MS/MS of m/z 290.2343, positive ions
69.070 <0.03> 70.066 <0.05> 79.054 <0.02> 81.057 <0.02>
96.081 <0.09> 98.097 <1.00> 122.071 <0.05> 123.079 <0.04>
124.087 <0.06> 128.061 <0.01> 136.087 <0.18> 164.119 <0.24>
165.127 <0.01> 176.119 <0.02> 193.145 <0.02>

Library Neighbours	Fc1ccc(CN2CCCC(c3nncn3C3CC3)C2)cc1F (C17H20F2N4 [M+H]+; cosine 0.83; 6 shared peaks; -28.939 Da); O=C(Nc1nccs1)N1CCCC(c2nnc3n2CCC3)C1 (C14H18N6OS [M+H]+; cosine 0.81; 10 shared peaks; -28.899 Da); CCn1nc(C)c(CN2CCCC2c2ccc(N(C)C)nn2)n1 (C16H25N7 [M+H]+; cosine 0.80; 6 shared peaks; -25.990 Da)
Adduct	[M+H]+
Formula	C16H27N5
Fragments	164.119 C9H14N3+; 136.087 C7H10N3+; 124.087 C6H10N3+; 123.079 C6H9N3+; 122.071 C6H8N3+; 98.097 C6H12N+; 96.081 C6H10N+; 70.066 C4H8N+
Smiles	C1CC(c2nnc3n2CCC3)CN(CC2CCNCC2)C1
Instrument	Bruker timsTOF Pro 2
Collision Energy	60 eV
Ccs	167.9
